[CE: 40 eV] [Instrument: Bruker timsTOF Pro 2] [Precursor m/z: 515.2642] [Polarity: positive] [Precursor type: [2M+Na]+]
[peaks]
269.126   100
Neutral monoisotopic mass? 246.1368. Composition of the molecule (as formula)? C14H18N2O2.
